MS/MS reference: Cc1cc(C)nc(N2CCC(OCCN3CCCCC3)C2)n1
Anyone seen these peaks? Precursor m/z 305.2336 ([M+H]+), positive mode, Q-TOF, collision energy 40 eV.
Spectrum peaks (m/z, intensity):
strong (>30%): 112.1125 176.1191
medium (5-30%): 84.0806 107.0605 161.0957 174.1031 192.1140
weak (<5%): 69.0699 109.0769 119.0606 130.1229 136.0874 147.0926 148.0886 159.0916 305.2335
